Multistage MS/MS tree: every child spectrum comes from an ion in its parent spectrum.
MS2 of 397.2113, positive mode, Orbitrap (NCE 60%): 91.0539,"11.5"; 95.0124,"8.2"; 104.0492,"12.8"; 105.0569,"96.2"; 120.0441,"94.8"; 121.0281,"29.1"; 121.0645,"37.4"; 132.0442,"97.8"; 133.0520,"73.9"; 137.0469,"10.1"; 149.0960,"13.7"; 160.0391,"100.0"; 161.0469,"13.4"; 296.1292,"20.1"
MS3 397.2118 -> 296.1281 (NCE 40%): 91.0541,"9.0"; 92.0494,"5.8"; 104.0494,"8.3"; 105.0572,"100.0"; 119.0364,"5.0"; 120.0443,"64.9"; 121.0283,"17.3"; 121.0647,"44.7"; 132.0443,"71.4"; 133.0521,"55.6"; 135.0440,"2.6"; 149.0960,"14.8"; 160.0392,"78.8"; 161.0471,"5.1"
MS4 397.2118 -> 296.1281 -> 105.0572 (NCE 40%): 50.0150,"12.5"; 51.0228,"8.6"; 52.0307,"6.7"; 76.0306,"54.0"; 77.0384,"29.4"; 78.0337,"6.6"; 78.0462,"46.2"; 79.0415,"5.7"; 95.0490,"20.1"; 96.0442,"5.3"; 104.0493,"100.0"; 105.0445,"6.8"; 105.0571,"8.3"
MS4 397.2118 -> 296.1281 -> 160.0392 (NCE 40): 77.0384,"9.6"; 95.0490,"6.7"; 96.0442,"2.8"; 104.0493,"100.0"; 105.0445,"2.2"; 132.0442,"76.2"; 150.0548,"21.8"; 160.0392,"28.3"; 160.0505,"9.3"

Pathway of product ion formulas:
C23H29N2O4+ -(C5H11NO)-> C18H18NO3+ -(C11H11O3)-> C7H7N+
C23H29N2O4+ -(C5H11NO)-> C18H18NO3+ -(C9H12O)-> C9H6NO2+
Precursor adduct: [M+H]+. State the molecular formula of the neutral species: C23H28N2O4. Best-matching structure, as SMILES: CC(C)c1ccccc1OCC(=O)Nc1ccc(C(=O)NCC2CCCO2)cc1. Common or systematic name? 4-{[(2-isopropylphenoxy)acetyl]amino}-N-(tetrahydro-2-furanylmethyl)benzamide.
